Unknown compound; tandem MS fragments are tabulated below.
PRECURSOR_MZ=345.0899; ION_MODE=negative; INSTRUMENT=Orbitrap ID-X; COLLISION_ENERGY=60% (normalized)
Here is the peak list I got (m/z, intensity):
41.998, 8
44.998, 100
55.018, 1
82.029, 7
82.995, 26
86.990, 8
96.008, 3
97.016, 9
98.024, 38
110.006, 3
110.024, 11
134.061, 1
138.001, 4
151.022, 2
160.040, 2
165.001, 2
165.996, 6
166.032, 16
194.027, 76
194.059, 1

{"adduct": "[M+HCOO]-", "formula": "C16H16N2O2S", "smiles": "C(NC(=O)C1CC(=O)N(c2ccccc2)C1)c1cccs1", "name": "5-oxo-1-phenyl-N-(thiophen-2-ylmethyl)pyrrolidine-3-carboxamide"}
